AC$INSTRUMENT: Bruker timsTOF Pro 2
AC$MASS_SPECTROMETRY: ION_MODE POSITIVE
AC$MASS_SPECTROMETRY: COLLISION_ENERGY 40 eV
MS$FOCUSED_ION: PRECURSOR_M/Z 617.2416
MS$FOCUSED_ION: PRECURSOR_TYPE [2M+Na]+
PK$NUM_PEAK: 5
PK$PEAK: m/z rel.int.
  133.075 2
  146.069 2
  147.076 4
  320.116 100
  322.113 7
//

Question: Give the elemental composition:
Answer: C12H19N5O2S
Question: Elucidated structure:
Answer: Cc1nn(C)c(C)c1S(=O)(=O)Nc1ccn(C(C)C)n1
Question: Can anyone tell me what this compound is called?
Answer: 1,3,5-trimethyl-N-[1-(propan-2-yl)-1H-pyrazol-3-yl]-1H-pyrazole-4-sulfonamide
